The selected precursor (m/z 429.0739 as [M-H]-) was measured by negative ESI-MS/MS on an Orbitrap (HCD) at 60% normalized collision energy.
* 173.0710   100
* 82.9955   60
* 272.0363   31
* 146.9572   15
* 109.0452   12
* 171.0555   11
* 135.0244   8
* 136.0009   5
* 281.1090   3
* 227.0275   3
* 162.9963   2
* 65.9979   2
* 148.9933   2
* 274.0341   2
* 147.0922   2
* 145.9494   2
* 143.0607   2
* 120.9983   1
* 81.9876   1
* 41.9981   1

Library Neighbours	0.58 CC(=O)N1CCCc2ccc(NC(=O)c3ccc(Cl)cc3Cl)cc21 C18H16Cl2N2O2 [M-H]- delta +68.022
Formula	C21H19FN2O3S2
Precursor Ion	C21H18FN2O3S2-
Fragments	173.0710 C10H9N2O-; 171.0555 C10H7N2O-; 146.9572 C4H3O2S2-; 109.0452 C7H6F-; 82.9955 C4H3S-
Smiles	O=C(Cc1ccc(F)cc1)Nc1ccc2c(c1)N(S(=O)(=O)c1cccs1)CCC2
